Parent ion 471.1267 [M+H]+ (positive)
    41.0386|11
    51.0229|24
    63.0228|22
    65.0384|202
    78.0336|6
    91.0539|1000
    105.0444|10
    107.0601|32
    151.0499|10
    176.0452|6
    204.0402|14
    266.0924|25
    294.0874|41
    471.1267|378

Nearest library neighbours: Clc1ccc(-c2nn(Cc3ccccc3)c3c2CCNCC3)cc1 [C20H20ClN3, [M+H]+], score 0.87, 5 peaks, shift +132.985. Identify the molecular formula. C23H17F3N4O4. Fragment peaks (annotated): 294.0874 C16H12N3O3+; 91.0539 C7H7+; 65.0384 C5H5+. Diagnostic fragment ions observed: 91.0539 = benzyl/tropylium. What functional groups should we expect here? amide; benzene ring; pyridine; pyrimidine; trifluoromethyl. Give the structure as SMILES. O(c1ccc(NC(=O)Cn2c(=O)n(Cc3ccccc3)c(=O)c3ncccc32)cc1)C(F)(F)F. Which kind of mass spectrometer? Orbitrap ID-X, MSn scans merged into one pseudo-MS2. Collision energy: NCE 20/40/45/60 merged.
